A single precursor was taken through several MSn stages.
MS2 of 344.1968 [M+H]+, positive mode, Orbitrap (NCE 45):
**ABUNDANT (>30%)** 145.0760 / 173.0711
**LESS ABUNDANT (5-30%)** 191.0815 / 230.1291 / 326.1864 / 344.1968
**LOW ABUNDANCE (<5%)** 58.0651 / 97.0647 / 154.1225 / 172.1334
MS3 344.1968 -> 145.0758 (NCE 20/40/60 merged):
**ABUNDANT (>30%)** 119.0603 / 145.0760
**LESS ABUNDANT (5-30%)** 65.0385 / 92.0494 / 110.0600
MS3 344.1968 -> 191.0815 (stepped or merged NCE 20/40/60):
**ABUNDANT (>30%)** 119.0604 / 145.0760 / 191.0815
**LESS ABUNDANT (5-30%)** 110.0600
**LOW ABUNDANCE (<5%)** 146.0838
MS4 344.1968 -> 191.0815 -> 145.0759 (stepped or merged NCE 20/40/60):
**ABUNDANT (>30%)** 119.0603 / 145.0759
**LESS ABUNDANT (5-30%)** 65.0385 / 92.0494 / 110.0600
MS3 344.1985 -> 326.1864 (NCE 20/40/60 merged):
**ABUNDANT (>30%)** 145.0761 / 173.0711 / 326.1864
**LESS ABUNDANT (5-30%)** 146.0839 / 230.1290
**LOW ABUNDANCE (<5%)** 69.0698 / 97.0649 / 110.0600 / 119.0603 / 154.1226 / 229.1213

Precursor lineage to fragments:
C19H26N3O3+ -(C10H17NO3)-> C9H9N2+
C19H26N3O3+ -(H2O)-> C19H24N3O2+
Composition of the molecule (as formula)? C19H25N3O3
SMILES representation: c1cc(C)c2nc(CC(=O)N3CC(C)OC4(CCOCC4)C3)cn2c1
